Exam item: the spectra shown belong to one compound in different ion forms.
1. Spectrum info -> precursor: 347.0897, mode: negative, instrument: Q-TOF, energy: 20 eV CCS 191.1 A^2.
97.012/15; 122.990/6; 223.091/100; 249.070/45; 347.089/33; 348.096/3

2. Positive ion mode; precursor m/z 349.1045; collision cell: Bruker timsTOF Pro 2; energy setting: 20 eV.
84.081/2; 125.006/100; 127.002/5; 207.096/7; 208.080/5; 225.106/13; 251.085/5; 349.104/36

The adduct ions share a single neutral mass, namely 348.0970 from 347.0897 as [M-H]-, 348.0972 from 349.1045 as [M+H]+.
{"formula": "C17H20N2O2S2", "fragments": "from the [M+H]+ precursor, 251.085 C12H15N2O2S+, 225.106 C11H17N2OS+, 208.080 C11H14NOS+, 207.096 C11H15N2S+, 125.006 C6H5OS+", "smiles": "Cc1ccc(C(=O)NC2CCN(C(=O)Cc3cccs3)CC2)s1", "name": "5-methyl-N-{1-[2-(thiophen-2-yl)acetyl]piperidin-4-yl}thiophene-2-carboxamide"}
